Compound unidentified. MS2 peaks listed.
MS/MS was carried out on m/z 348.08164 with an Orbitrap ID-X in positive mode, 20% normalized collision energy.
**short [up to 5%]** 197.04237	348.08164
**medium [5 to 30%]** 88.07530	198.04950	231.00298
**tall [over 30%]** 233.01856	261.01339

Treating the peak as [M+H]+ leaves a neutral of 348.08164 - 1.0073 = 347.0744 Da.
48 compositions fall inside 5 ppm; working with C18H18ClNO2S (-0.9 ppm; RDBE 10).
Observed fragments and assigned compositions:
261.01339 C14H10ClOS+, loss of morpholine (C4H9NO)
233.01856 C13H10ClS+, loss of C5H9NO2
231.00298 C13H8ClS+, loss of C5H11NO2
198.04950 C13H10S+, loss of C5H9ClNO2
88.07530 C4H10NO+, loss of C14H9ClOS
Q: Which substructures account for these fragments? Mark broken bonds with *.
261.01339 *C(=O)Cc1cc(Cl)ccc1Sc1ccccc1
233.01856 *Cc1cc(Cl)ccc1Sc1ccccc1
231.00298 *Cc1cc(Cl)ccc1Sc1ccccc1
198.04950 *Cc1cc(*)ccc1Sc1ccccc1
These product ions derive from O=C(Cc1cc(Cl)ccc1Sc1ccccc1)N1CCOCC1, molecular formula C18H18ClNO2S.
